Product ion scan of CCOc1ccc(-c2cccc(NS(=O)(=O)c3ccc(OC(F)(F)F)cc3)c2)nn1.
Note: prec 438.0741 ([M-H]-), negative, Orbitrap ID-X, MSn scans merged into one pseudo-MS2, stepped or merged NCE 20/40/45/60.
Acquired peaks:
#1 41.0031	0.089
#2 68.9951	0.022
#3 84.9901	0.817
#4 108.0209	0.021
#5 177.0162	0.027
#6 185.0588	0.123
#7 186.0666	0.313
#8 213.0900	0.020
#9 214.0982	0.402
#10 224.9828	0.096
#11 260.0819	0.037
#12 277.0847	0.106
#13 305.1164	0.047
#14 340.0252	0.161
#15 346.0802	0.070
#16 353.0335	0.027
#17 374.1121	0.025
#18 381.0283	0.026
#19 410.0425	0.941
#20 438.0740	1.000
